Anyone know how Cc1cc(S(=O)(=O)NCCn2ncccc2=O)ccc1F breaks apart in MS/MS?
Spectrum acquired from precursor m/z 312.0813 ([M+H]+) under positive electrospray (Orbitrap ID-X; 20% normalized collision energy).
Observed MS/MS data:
• 123.0551 | 999 <C6H7N2O+>
• 312.0811 | 212 <C13H15FN3O3S+>
• 122.0711 | 96 <C6H8N3+>
• 157.0117 | 77 <C7H6FOS+>
• 137.0582 | 72 <C6H7N3O+>
• 216.0490 | 23 <C9H11FNO2S+>
• 294.0707 | 21 <C13H13FN3O2S+>
